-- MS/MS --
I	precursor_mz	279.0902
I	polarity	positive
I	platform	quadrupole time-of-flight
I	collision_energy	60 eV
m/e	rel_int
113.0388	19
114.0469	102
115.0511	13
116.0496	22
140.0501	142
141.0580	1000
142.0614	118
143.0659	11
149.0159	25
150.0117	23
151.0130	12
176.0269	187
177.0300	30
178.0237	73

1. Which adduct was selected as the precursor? [M+H]+
2. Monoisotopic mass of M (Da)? 278.0822
3. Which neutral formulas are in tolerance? C9H18ClF3N2S (-0.7 ppm), C14H15ClN2O2 (+2.6 ppm), C11H19ClN2O2S (-9.5 ppm); 39 CHNOPSFCl formulas within 10 ppm
4. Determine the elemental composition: C14H15ClN2O2
5. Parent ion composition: C14H16ClN2O2+
6. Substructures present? alcohol; tertiary amine; benzene ring; pyridine; pyrrolidine; aryl chloride
7. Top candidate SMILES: OC1CN(Cc2cc(Cl)cc3cccnc23)CC1O
